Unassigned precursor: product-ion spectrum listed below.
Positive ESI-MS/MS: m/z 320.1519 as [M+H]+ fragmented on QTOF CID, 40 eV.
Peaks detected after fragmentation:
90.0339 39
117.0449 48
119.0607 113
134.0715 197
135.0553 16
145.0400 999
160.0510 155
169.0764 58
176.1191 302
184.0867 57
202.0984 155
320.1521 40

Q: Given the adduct [M+H]+, what is the neutral mass? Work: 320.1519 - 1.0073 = 319.1446 Da.
Considering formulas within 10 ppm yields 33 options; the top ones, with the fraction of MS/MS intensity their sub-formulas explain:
C15H18FN5O2 +0.5 ppm, 100%
C16H22N3O2P -1.1 ppm, 100%
C17H22ClN3O -1.6 ppm, 100%
C18H17N5O +4.1 ppm, 100%
C15H21N5OS -6.4 ppm, 100%
Fragment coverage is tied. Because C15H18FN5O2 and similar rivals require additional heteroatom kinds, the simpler C18H17N5O is chosen (+4.1 ppm; RDBE 13).
My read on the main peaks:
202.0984 C11H12N3O+, loss of C7H6N2
184.0867 C11H10N3+, loss of C7H8N2O
176.1191 C10H14N3+, loss of C8H4N2O
160.0510 C8H6N3O+, loss of C10H12N2
145.0400 C8H5N2O+, loss of C10H13N3
134.0715 C7H8N3+, loss of C11H10N2O
119.0607 C7H7N2+, loss of C11H11N3O
117.0449 C7H5N2+, loss of C11H13N3O
The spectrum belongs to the C18H17N5O compound c1(NC(=O)c2n[nH]c3ccccc23)nc2ccccc2n1CCC.
